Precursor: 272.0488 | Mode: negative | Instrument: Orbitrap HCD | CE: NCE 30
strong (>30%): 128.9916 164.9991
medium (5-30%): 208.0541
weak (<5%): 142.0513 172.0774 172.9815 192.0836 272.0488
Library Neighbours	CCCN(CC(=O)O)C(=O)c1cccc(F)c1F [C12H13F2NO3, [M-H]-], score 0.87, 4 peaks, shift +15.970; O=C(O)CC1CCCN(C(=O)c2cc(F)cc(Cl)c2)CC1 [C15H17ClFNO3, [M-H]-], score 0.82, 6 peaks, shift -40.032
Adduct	[M-H]-
Neutral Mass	273.0568
Formula	C12H13ClFNO3
Fragments	192.0836 C11H11FNO-; 128.9916 C6H3ClF-
Smiles	CC(C)C(NC(=O)c1cc(Cl)ccc1F)C(=O)O
